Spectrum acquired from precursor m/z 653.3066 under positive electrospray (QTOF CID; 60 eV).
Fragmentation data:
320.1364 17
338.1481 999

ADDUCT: [2M+Na]+
NEUTRAL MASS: 315.1583
FORMULA: C17H21N3O3
